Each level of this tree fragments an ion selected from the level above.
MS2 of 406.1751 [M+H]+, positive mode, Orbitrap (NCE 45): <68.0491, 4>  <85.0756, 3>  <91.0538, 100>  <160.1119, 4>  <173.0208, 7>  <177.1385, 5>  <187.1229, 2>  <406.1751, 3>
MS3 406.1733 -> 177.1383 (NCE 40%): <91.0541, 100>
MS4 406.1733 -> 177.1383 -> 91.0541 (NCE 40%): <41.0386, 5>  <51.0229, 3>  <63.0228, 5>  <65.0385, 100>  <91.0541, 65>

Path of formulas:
C21H23F3N3O2+ -(C10H6F3NO2)-> C11H17N2+ -(C4H10N2)-> C7H7+
1. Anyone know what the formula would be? C21H22F3N3O2
2. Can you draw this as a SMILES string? O=C(CNC(=O)c1cccc(C(F)(F)F)c1)NC1CCN(Cc2ccccc2)C1
